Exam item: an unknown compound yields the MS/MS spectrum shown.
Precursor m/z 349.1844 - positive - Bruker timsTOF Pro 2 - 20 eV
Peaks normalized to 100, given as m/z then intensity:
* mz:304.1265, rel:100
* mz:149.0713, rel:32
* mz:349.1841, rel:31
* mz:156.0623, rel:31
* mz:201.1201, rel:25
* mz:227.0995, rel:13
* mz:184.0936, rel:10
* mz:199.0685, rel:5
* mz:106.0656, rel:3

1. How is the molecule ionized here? [M+H]+
2. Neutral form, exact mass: 348.1762
3. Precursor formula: C18H23F2N4O+
4. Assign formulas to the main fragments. 304.1265 C16H16F2N3O+; 156.0623 C8H8F2N+; 149.0713 C8H9N2O+
5. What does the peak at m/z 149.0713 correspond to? C8H9N2O+
6. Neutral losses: C2H7N (dimethylamine or ethylamine) to 304.1265
7. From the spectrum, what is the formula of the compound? C18H22F2N4O
8. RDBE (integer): 9
9. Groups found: tertiary amine, urea, benzene ring, pyridine, aryl fluoride
10. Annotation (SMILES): CC(NC(=O)NCC(c1c(F)cccc1F)N(C)C)c1cccnc1
11. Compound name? 3-[2-(2,6-difluorophenyl)-2-(dimethylamino)ethyl]-1-[1-(pyridin-3-yl)ethyl]urea
